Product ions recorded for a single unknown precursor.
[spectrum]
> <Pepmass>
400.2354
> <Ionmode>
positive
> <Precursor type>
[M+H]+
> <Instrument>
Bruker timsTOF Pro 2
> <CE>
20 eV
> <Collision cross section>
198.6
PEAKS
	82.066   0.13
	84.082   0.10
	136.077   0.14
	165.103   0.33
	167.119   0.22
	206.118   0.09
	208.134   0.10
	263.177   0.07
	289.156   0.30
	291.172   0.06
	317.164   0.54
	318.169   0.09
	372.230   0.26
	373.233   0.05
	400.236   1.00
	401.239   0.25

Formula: C21H29N5O3
Groups: amide, methoxy, secondary amine, benzene ring, piperidine, pyrrolidine
Smiles: COc1cc(OC)cc(C2CCN(C(=O)c3nnn(C4CCNCC4)c3C)C2)c1
